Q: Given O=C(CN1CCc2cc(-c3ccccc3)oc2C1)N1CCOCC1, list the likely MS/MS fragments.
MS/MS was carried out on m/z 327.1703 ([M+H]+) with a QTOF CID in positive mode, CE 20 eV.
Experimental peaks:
strong (>30%): 157.097 [C7H13N2O2+] 183.081 [C13H11O+]
medium (5-30%): 100.076 [C5H10NO+] 327.171 [C19H23N2O3+]
weak (<5%): 86.060 [C4H8NO+] 171.081 [C12H11O+]
Ion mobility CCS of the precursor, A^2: 187.1
